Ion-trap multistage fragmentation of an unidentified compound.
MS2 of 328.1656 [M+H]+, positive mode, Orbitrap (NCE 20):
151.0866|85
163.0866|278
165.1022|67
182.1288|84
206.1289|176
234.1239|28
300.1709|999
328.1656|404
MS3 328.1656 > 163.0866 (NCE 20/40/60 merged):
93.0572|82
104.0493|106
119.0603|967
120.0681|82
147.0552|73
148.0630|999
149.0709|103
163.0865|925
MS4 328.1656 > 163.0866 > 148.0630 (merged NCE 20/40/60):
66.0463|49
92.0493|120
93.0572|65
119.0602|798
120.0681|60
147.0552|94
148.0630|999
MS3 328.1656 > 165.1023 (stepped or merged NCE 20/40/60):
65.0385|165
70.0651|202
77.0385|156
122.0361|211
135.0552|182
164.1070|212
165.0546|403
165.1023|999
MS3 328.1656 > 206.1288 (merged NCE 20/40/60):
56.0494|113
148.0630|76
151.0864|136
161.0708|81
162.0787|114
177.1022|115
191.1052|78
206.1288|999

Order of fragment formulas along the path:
C18H22N3O3+ -(C9H11NO2)-> C9H11N2O+ -(CH3)-> C8H8N2O+
C18H22N3O3+ -(C9H9NO2)-> C9H13N2O+
C18H22N3O3+ -(C7H6O2)-> C11H16N3O+
formula	C18H21N3O3
smiles	COc1cc(N2CCN(CCOc3ccccc3)CC2=O)ccn1
